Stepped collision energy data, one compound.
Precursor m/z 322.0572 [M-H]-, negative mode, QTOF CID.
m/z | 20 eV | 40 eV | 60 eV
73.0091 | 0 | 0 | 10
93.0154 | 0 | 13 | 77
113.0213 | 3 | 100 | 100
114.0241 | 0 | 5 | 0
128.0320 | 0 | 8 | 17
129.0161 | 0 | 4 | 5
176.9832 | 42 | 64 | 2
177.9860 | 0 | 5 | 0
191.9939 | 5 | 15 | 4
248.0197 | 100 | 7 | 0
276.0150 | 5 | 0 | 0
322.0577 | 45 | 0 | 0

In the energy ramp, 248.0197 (C9H8F2NO3S-) starts as the base peak and 113.0213 (C6H3F2-) ends as it.
Fragments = 248.0197 C9H8F2NO3S-, 113.0213 C6H3F2-
Formula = C12H15F2NO5S
Smiles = CCOC(=O)C(C)(O)CNS(=O)(=O)c1cc(F)cc(F)c1
